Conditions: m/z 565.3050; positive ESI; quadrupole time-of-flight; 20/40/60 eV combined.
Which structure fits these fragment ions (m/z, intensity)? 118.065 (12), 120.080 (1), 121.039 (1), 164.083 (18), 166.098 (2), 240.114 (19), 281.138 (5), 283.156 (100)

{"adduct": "[2M+H]+", "formula": "C16H18N4O", "smiles": "CN1CCc2[nH]nc(C(=O)N3Cc4ccccc4C3)c2C1"}
